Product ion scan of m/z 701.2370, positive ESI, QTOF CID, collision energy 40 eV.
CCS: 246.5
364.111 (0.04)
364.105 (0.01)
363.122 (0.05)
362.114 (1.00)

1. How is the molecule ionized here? [2M+Na]+
2. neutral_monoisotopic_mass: 339.1253
3. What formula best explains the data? C15H21N3O4S
